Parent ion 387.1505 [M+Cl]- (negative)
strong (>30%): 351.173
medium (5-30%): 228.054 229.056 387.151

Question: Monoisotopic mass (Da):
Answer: 352.1821
Question: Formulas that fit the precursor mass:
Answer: C12H29N6O2PS (+0.2 ppm), C19H29O4P (+2.1 ppm), C18H28N2O3S (-2.7 ppm), C15H30Cl2N4O (+4.1 ppm), C11H28N8OS2 (-4.7 ppm); 25 CHNOPSFCl formulas within 5 ppm
Question: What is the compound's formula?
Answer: C18H28N2O3S
Question: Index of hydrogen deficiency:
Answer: 6
Question: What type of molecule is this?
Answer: Benzene and substituted derivatives / Benzenesulfonamides
Question: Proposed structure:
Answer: CC1CCN(CCC2CCCN2S(=O)(=O)c2cccc(O)c2)CC1
Question: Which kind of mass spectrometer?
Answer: Orbitrap ID-X
Question: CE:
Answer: NCE 15%
